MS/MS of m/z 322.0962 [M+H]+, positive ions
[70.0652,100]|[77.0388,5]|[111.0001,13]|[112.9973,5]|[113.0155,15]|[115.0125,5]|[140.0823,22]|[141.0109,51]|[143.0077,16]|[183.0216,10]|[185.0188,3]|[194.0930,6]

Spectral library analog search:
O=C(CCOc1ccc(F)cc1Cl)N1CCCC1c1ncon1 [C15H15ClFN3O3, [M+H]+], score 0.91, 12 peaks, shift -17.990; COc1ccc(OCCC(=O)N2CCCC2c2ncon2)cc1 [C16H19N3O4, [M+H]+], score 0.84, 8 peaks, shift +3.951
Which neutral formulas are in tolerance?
C12H17ClFN3O4 (-0.7 ppm), C15H16ClN3O3 (+2.8 ppm), C10H17Cl2N7O (+5.5 ppm), C10H16ClF4N3O2 (+6.9 ppm), C11H20N3O4PS (-7.1 ppm); 68 CHNOPSFCl formulas within 10 ppm
Molecular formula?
C15H16ClN3O3
Formula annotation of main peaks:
141.0109 C7H6ClO+, 140.0823 C6H10N3O+, 113.0155 C6H6Cl+, 111.0001 C6H4Cl+, 70.0652 C4H8N+
Diagnostic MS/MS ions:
77.0388 = phenyl; 70.0652 = pyrrolinium (proline/pyrrolidine immonium)
2D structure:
O=C(CCOc1ccc(Cl)cc1)N1CCCC1c1ncon1
Name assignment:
3-(4-chlorophenoxy)-1-[2-(1,2,4-oxadiazol-3-yl)pyrrolidin-1-yl]propan-1-one
Instrument:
Bruker timsTOF Pro 2
Collision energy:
40 eV
Collision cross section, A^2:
174.2
